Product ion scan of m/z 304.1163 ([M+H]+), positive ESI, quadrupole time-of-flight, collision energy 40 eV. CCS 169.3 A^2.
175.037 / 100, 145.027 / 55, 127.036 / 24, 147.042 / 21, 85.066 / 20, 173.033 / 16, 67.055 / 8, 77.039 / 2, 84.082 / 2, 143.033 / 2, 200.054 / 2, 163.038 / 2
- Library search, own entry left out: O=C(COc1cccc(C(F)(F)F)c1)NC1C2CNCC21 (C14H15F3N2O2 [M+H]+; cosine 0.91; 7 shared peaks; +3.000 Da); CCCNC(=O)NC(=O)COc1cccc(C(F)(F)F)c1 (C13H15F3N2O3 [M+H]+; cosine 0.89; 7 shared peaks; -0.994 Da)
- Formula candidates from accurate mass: C14H16F3NO3 (+2.6 ppm), C7H19F2N7S2 (-7.0 ppm), C12H16ClF2N5 (+9.2 ppm); 42 CHNOPSFCl formulas within 10 ppm
- From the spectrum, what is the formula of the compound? C14H16F3NO3
- What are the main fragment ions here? 175.037 C8H6F3O+; 147.042 C7H6F3+; 145.027 C7H4F3+
- Structure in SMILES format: c1(OCC(=O)NCC2CCCO2)cccc(C(F)(F)F)c1
